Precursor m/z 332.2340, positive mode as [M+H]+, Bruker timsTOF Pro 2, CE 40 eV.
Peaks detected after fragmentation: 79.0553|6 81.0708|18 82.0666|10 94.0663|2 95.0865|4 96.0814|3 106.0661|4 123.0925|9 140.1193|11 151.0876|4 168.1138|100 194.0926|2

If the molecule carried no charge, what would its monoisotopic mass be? 331.2260
Which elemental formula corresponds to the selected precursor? C19H30N3O2+
Fragment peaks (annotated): 168.1138 C8H14N3O+, 140.1193 C7H14N3+, 123.0925 C7H11N2+, 82.0666 C5H8N+, 81.0708 C6H9+
Formula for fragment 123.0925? C7H11N2+
Fragment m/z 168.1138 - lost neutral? C11H16O
Which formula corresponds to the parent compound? C19H29N3O2
Note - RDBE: 7
Contained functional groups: amide, piperidine
In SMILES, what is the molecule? o1cnc(CC2CCN(C(=O)CC(C3CCC3)C3CCC3)CC2)n1
